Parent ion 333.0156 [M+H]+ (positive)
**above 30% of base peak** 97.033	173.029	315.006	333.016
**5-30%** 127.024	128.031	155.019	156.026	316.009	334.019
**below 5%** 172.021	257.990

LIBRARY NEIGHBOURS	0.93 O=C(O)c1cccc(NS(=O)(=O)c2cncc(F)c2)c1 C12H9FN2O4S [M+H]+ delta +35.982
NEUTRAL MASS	332.0079
FORMULA	C12H7F3N2O4S
SMILES	O=C(O)c1cc(NS(=O)(=O)c2cncc(F)c2)c(F)cc1F
NAME	2,4-difluoro-5-(5-fluoropyridine-3-sulfonamido)benzoic acid
INSTRUMENT	Bruker timsTOF Pro 2
COLLISION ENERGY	stepped 20/40/60 eV
CCS	165.7
